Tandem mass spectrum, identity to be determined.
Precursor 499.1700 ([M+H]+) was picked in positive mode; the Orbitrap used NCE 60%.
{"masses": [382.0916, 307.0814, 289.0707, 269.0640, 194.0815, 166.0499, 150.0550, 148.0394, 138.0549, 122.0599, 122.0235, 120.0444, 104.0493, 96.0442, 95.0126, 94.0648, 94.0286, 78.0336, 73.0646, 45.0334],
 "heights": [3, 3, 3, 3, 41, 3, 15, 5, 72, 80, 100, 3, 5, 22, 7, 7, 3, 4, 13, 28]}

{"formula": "C24H21F3N6O3", "smiles": "CCOCCn1cc(C(=O)Nc2ccc(-n3nc(-c4cccnc4)cc3C(F)(F)F)cn2)ccc1=O"}
